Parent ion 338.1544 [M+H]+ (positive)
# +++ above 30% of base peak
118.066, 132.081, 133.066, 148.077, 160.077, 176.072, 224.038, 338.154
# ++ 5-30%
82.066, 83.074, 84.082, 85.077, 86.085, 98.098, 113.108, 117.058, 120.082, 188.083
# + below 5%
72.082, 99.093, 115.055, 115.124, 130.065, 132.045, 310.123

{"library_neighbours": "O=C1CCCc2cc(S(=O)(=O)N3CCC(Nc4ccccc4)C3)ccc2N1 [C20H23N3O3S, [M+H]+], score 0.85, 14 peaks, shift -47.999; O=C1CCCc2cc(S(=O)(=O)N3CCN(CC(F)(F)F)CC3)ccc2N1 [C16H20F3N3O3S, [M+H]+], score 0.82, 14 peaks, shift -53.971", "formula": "C16H23N3O3S", "fragments": "224.038 C10H10NO3S+, 160.077 C10H10NO+, 148.077 C9H10NO+, 132.081 C9H10N+, 118.066 C8H8N+, 98.098 C6H12N+, 85.077 C4H9N2+, 84.082 C5H10N+", "smiles": "N1C(=O)CCCc2cc(S(=O)(=O)N3CCC(N(C)C)C3)ccc21", "instrument": "Bruker timsTOF Pro 2", "collision_energy": "40 eV", "ccs": "184.2"}
